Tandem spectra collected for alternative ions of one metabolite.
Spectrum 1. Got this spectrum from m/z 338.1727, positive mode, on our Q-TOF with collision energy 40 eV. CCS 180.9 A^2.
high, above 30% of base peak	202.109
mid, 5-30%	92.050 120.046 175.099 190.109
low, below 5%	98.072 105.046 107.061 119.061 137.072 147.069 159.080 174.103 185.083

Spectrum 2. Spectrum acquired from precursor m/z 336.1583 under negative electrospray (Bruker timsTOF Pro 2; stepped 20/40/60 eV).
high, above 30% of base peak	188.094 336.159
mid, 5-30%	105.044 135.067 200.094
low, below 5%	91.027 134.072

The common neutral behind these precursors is 337.1654 from 338.1727 as [M+H]+; 337.1656 from 336.1583 as [M-H]-.
Formula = C17H19N7O
Fragments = from the [M-H]- precursor, 200.094 C10H10N5-, 188.094 C9H10N5-, 135.067 C6H7N4-, 134.072 C7H8N3-, 105.044 C6H5N2-
Smiles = c1cc(C)ncc1C(=O)N1Cc2c[nH]nc2C(c2nnc(CC)[nH]2)C1
